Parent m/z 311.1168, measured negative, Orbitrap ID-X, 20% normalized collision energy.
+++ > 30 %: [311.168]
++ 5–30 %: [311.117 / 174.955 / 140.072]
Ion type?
[M+Cl]-
Provide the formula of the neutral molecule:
C15H20N2O3
Assign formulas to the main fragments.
140.072 C7H10NO2-
What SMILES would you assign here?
C(=O)(NCCC1(O)CCC1)Nc1cccc2c1CCO2
